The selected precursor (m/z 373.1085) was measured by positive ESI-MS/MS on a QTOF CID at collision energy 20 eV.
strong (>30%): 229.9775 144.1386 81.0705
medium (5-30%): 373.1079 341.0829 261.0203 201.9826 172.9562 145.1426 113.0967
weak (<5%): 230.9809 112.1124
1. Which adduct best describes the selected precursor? [M+H]+
2. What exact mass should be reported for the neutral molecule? 372.1007
3. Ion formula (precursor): C17H23Cl2N2O3+
4. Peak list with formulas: 229.9775 C9H6Cl2NO2+, 144.1386 C8H18NO+, 81.0705 C6H9+
5. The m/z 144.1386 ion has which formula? C8H18NO+
6. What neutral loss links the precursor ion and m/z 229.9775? C8H17NO
7. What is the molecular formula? C17H22Cl2N2O3
8. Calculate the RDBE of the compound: 7
9. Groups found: amide, methoxy, benzene ring, aryl chloride
10. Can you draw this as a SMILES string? COC1CCC(N(C)C(=O)CNC(=O)c2ccc(Cl)c(Cl)c2)CC1
